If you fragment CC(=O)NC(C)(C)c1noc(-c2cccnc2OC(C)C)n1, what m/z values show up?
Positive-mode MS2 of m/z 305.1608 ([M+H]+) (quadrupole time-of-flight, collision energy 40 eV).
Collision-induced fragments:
94.0295 12
122.0246 100
137.0353 2
203.0937 8
204.0774 11
